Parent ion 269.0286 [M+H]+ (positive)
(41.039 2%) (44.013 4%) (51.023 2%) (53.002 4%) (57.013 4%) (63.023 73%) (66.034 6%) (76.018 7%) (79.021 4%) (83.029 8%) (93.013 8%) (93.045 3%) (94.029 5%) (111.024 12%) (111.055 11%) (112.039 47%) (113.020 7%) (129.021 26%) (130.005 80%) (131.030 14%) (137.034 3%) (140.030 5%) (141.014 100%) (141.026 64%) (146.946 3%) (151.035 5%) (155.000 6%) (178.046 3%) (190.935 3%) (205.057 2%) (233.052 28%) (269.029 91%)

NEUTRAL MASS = 268.0215
FORMULA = C12H7ClF2N2O
PRECURSOR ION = C12H8ClF2N2O+
NEUTRAL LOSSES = ClH (hydrogen chloride) to 233.052
GROUPS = amide, benzene ring, pyridine, aryl fluoride, aryl chloride
SMILES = O=C(Nc1ccc(Cl)nc1)c1ccc(F)c(F)c1
INSTRUMENT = Orbitrap ID-X, MSn scans merged into one pseudo-MS2
COLLISION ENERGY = NCE 20/40/45/60 merged
